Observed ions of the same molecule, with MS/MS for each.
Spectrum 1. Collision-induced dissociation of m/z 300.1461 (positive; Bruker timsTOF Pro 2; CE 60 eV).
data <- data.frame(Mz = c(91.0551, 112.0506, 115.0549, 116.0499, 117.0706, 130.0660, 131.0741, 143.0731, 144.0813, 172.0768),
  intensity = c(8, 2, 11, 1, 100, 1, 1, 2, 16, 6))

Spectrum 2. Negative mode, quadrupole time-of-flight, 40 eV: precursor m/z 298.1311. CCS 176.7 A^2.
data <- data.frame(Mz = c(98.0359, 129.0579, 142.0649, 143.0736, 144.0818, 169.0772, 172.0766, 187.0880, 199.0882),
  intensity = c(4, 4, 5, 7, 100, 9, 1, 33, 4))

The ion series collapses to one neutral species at 299.1388 from 300.1461 as [M+H]+; 299.1384 from 298.1311 as [M-H]-.
{"formula": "C15H17N5O2", "fragments": "from the [M-H]- precursor, 187.0880 C11H11N2O-, 169.0772 C11H9N2-, 144.0818 C10H10N-, 143.0736 C10H9N-, 142.0649 C10H8N-", "smiles": "c1(C(=O)NCc2n[nH]c(=O)n2C)cc2c(C)c(C)ccc2[nH]1"}
